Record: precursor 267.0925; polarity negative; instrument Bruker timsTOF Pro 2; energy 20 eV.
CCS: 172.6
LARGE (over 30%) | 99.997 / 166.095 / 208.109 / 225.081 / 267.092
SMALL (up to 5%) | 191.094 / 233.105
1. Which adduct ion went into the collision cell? [M-H]-
2. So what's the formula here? C11H16N4O2S
3. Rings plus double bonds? 6
4. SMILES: CC(=O)NC(C(=O)Nc1nncs1)C1CCCC1
